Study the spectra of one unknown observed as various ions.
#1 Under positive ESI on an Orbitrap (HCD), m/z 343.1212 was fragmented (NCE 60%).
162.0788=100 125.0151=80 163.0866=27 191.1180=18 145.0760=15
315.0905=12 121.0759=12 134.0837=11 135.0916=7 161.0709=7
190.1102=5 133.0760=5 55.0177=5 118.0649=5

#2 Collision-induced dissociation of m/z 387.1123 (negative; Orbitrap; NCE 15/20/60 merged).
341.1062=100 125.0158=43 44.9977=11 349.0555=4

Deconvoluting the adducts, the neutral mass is 342.1139 from 343.1212 as [M+H]+; 342.1141 from 387.1123 as [M+HCOO]-.
Molecular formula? C19H19ClN2O2
Major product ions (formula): from the [M+H]+ precursor, 191.1180 C11H15N2O+; 163.0866 C9H11N2O+; 162.0788 C9H10N2O+; 145.0760 C9H9N2+; 125.0151 C7H6Cl+
Write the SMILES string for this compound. CCN1C(=O)CCc2cc(NC(=O)Cc3ccccc3Cl)ccc21
